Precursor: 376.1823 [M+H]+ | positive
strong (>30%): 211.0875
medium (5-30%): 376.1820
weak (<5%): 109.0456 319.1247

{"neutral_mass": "375.1747", "candidate_formulas": "C23H22FN3O (+0.9 ppm), C17H24F3N3O3 (-5.2 ppm), C17H27ClFN3O3 (+6.7 ppm), C12H28Cl2FN7O (+9.0 ppm), C15H31F2NO3S2 (+9.8 ppm); 71 CHNOPSFCl formulas within 10 ppm", "formula": "C23H22FN3O", "fragments": "211.0875 C13H11N2O+", "smiles": "c1ccc2c(c1)c(C(=O)N(Cc1ccc(F)cc1)C1CC1)cn2CCCC#N", "instrument": "Bruker timsTOF Pro 2", "collision_energy": "20 eV", "ccs": "188.2"}
